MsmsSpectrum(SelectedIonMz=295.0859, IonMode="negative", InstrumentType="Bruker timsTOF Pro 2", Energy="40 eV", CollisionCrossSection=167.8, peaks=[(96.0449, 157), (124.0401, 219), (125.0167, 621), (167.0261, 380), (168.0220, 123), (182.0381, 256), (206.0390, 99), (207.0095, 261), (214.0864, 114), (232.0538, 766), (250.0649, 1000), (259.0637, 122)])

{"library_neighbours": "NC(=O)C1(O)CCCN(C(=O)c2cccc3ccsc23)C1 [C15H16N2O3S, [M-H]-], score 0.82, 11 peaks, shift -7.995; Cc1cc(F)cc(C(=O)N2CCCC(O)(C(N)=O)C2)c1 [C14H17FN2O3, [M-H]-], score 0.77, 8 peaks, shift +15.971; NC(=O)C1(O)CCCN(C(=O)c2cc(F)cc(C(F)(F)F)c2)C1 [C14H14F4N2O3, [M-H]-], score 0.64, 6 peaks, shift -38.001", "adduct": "[M-H]-", "neutral_mass": "296.0928", "formula": "C14H17ClN2O3", "neutral_losses": "CH3NO (formamide (or NH3 + CO)) to 250.0649", "smiles": "Cc1cc(C(=O)N2CCCC(O)(C(N)=O)C2)ccc1Cl"}
